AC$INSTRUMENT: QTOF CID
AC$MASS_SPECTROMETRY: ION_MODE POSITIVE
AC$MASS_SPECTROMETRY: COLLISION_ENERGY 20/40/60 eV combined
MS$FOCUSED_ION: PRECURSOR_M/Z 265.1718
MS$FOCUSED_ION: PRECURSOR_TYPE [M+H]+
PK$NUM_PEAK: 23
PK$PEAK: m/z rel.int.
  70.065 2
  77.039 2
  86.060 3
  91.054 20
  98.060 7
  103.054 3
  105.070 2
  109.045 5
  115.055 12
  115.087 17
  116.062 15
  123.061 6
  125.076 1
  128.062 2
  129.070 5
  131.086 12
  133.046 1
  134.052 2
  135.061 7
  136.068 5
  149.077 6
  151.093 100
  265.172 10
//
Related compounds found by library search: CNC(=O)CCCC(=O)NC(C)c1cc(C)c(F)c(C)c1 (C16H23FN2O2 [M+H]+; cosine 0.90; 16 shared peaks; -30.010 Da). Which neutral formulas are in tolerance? C15H21FN2O (+2.8 ppm), C13H26FO2P (-3.5 ppm), C8H18F2N8 (+8.6 ppm); 10 CHNOPSFCl formulas within 10 ppm. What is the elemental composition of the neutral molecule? C15H21FN2O. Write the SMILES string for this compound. Cc1cc(C(C)NC(=O)C2CCNC2)cc(C)c1F.
